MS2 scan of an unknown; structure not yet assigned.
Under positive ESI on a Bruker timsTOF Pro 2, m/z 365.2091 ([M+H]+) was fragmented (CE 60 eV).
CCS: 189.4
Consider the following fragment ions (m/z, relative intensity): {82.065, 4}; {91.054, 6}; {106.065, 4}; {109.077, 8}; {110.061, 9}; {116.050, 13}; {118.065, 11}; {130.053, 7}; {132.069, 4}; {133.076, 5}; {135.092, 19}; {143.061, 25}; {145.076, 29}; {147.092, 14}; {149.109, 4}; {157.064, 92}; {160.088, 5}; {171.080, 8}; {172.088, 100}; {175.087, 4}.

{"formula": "C20H24N6O", "smiles": "Cc1cccc2c(NCC3CC(=O)N(C)C3c3cnn(C)c3C)ncnc12"}
